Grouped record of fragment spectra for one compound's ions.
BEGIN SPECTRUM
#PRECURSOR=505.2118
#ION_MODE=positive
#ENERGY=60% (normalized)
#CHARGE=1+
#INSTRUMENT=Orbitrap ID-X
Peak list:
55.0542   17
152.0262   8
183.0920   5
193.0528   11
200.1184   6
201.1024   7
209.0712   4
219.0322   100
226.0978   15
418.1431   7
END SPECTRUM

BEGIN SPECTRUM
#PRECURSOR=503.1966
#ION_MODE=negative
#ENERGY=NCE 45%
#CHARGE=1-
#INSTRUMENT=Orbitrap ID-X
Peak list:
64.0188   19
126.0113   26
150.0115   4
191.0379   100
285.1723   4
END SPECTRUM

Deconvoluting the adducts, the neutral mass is 504.2045 from 505.2118 as [M+H]+, 504.2039 from 503.1966 as [M-H]-.
Write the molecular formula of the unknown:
C27H29ClN6O2
Fragmentation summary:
from the [M+H]+ precursor, 418.1431 C23H21ClN5O+, 226.0978 C13H12N3O+, 219.0322 C11H8ClN2O+, 193.0528 C10H10ClN2+, 55.0542 C4H7+
Class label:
Benzene and substituted derivatives / Anilides
Structure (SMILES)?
Cc1c(C(=O)Nc2ccc(N3CCC(N4CCOCC4)CC3)c(C#N)c2)cnn1-c1ccc(Cl)cc1
